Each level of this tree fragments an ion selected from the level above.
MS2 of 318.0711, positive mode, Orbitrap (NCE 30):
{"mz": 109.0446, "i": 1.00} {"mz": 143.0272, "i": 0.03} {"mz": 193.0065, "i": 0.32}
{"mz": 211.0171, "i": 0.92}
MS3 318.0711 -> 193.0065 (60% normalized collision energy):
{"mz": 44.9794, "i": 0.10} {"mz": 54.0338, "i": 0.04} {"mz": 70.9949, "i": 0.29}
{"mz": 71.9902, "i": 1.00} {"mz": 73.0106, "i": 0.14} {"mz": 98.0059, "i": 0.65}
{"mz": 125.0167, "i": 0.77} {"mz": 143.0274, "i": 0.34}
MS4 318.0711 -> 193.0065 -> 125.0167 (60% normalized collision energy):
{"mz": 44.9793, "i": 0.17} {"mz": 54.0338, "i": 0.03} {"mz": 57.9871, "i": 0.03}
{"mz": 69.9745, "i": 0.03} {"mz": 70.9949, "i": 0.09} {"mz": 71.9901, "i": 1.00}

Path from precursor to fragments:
C15H13FN3O2S+ -(C7H8FN)-> C8H5N2O2S+ -(C3O2)-> C5H5N2S+
Precursor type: [M+H]+
Give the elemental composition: C15H12FN3O2S
Assigned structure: Cc1cn2c(=O)c(C(=O)NCc3ccc(F)cc3)cnc2s1
